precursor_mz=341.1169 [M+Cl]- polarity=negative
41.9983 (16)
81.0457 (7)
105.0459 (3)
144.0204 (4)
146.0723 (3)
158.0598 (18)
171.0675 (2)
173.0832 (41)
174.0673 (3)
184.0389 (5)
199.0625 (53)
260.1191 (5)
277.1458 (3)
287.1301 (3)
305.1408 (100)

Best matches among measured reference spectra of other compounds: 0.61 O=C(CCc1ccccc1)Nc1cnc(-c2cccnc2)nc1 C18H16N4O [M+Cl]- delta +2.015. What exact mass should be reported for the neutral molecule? 306.1481. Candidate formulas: C10H19F5N4O (-1.3 ppm), C18H18N4O (-1.8 ppm), C15H24F2O2S (+3.2 ppm); 13 CHNOPSFCl formulas within 5 ppm. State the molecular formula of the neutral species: C18H18N4O. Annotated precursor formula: C18H18ClN4O-. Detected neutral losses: ClH (hydrogen chloride) to 305.1408. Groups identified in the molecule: amide; benzene ring; pyridine; imidazole. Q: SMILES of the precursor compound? Cc1ccc(C)c(C(=O)Nc2ccc(-n3ccnc3C)nc2)c1. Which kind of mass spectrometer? Orbitrap ID-X, MSn scans merged into one pseudo-MS2. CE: merged NCE 15/20/40/60.
